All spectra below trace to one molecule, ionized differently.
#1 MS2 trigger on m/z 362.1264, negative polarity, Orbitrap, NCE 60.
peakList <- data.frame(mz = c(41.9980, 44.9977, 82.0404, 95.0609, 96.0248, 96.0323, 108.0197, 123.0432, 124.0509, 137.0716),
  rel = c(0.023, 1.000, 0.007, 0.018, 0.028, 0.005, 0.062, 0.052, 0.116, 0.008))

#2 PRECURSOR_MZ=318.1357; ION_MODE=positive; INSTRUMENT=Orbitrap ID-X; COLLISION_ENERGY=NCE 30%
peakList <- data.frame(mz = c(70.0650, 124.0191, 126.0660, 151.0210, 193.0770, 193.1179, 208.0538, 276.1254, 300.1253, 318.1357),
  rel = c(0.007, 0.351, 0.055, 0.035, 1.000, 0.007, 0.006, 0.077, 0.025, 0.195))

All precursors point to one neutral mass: 317.1282 from 362.1264 as [M+HCOO]-, 317.1284 from 318.1357 as [M+H]+.
- What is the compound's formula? C15H16FN5O2
- Fragment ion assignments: from the [M+H]+ precursor, 276.1254 C13H15FN5O+; 193.0770 C10H10FN2O+; 126.0660 C5H8N3O+; 124.0191 C6H3FNO+
- Give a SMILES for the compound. CC(=O)Nc1cnn(C2CCN(C(=O)c3ccncc3F)C2)c1
- Can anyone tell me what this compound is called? N-{1-[1-(3-fluoropyridine-4-carbonyl)pyrrolidin-3-yl]-1H-pyrazol-4-yl}acetamide
